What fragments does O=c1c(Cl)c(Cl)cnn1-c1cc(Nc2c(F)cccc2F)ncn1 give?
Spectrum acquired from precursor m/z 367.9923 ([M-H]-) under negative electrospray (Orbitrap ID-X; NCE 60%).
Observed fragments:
+++ (>30%): 74.003 184.030 227.035
++ (5-30%): 220.030
